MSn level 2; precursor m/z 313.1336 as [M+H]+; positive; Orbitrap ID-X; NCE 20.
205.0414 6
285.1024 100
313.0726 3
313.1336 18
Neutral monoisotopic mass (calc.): 312.1263. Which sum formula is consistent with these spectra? C21H16N2O. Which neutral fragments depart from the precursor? C2H4 (ethylene) to 285.1024. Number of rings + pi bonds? 15. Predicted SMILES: CCOc1nc2c(c(-c3ccccc3)c1C#N)Cc1ccccc1-2.
